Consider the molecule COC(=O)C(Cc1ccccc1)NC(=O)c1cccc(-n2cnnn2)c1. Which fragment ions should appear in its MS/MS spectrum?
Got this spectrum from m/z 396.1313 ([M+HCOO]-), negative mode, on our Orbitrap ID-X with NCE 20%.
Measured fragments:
290.093,23 318.097,43 350.124,100
